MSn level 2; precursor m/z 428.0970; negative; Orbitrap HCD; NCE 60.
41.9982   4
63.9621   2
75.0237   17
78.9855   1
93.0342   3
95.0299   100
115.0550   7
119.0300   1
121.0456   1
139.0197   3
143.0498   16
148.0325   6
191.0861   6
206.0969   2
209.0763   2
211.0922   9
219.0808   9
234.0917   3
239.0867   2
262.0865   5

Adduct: [M-H]-
Formula: C22H20FNO5S
Fragments: 219.0808 C16H11O-, 211.0922 C15H12F-, 143.0498 C10H7O-, 95.0299 C6H4F-, 75.0237 C6H3-
Diagnostic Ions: 41.9982 = cyanate
Smiles: Cc1ccc(C(O)=C2C(=O)C(=O)N(C3CCS(=O)(=O)C3)C2c2ccccc2F)cc1
